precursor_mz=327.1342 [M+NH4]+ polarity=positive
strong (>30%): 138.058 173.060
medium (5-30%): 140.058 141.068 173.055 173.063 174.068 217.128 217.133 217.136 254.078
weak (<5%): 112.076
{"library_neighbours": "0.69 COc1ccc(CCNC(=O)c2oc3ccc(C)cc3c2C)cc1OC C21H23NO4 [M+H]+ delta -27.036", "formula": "C13H18F3NO2S", "fragments": "138.058 C4H12NO2S+", "groups": "sulfonamide, benzene ring, trifluoromethyl", "smiles": "CCCCS(=O)(=O)NC(C)c1cccc(C(F)(F)F)c1", "instrument": "Bruker timsTOF Pro 2", "collision_energy": "20 eV", "ccs": "173.7"}
